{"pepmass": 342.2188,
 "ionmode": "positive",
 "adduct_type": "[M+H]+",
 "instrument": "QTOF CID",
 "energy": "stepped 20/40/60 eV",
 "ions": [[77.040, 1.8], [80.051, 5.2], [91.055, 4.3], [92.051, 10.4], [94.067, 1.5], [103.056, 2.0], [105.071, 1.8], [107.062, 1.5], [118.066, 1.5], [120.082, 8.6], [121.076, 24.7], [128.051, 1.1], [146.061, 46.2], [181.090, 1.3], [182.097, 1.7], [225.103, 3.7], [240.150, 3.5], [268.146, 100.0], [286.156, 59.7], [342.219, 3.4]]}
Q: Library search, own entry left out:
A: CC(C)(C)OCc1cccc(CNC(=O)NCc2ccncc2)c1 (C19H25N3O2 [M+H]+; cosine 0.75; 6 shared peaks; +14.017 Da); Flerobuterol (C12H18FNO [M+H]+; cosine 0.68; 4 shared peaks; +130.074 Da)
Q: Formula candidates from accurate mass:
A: C15H30F3N3S (+0.8 ppm), C20H27N3O2 (+3.5 ppm), C15H28ClN7 (+6.0 ppm), C14H32FN3O3S (-9.7 ppm); 28 CHNOPSFCl formulas within 10 ppm
Q: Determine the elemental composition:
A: C20H27N3O2
Q: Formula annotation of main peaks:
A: 286.156 C16H20N3O2+, 268.146 C16H18N3O+, 146.061 C9H8NO+
Q: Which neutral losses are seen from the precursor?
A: C4H8 (butene) to 286.156
Q: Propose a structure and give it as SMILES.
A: CN(Cc1ccncc1)C(=O)NCc1cccc(COC(C)(C)C)c1
